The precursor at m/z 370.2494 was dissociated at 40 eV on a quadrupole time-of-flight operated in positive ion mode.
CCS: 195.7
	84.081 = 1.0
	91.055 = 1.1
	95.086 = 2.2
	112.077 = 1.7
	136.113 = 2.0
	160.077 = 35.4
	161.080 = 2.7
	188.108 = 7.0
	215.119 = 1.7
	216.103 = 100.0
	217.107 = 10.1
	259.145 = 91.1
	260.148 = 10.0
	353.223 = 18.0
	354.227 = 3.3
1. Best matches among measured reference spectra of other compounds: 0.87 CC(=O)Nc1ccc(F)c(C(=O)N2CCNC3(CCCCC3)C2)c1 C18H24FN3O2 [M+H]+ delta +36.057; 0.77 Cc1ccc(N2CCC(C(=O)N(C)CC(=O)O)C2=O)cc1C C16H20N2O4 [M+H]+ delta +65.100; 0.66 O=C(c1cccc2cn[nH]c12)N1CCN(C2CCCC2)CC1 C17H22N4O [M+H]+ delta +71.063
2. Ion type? [M+H]+
3. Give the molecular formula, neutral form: C22H31N3O2
4. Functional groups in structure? amide, lactam, secondary amine, benzene ring, piperazine
5. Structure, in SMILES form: O=C1CCCCN1Cc1ccc(C(=O)N2CCNC3(CCCCC3)C2)cc1
